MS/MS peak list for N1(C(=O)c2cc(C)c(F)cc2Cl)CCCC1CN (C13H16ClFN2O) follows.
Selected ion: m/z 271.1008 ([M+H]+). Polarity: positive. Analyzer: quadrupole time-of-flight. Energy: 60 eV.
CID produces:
143.007 (100) / 107.030 (38) / 171.003 (36) / 108.038 (19) / 116.991 (14) / 83.030 (6) / 157.022 (5) / 123.000 (3)
